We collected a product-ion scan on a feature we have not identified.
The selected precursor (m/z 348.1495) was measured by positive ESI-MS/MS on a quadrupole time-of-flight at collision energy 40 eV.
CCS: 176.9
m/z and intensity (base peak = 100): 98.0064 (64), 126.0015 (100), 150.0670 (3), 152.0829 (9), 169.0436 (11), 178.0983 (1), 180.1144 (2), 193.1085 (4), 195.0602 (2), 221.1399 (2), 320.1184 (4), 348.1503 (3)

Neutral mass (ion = [M+H]+): 348.1495 - 1.0073 = 347.1422 Da.
Taking C16H21N5O2S from the 65 candidates at 10 ppm (+1.8 ppm error, RDBE 9).
Subformula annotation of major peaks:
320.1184 C14H18N5O2S+, loss of ethylene (C2H4)
193.1085 C9H13N4O+, loss of C7H9NOS
169.0436 C7H9N2OS+, loss of C9H13N3O
152.0829 C7H10N3O+, loss of C9H12N2OS
126.0015 C5H4NOS+, loss of C11H18N4O
98.0064 C4H4NS+, loss of C12H18N4O2
Substructure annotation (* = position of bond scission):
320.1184 *Oc1cc(C)nc(N2CCN(C(=O)c3cnc(C)s3)CC2)n1
193.1085 *Oc1cc(C)nc(N2CCN(*)CC2)n1
152.0829 *N(*)c1nc(C)cc(OCC)n1
126.0015 *C(=O)c1cnc(C)s1
Taken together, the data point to CCOc1cc(C)nc(N2CCN(C(=O)c3cnc(C)s3)CC2)n1 (C16H21N5O2S).
